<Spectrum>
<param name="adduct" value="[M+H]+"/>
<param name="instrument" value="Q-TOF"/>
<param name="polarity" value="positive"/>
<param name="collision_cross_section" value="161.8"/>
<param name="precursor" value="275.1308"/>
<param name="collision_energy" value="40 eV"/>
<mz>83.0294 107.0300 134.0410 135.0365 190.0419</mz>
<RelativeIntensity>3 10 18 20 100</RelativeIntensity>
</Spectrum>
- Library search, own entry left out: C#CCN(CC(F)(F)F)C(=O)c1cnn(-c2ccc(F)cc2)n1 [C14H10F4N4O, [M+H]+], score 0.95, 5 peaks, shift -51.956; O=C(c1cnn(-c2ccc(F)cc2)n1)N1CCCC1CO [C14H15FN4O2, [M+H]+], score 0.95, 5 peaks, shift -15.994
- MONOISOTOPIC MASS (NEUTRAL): 274.1230
- Composition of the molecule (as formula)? C14H15FN4O
- Assign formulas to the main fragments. 190.0419 C9H5FN3O+
- What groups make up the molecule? amide, benzene ring, piperidine, aryl fluoride
- Which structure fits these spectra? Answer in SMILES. Fc1ccc(-n2ncc(C(=O)N3CCCCC3)n2)cc1
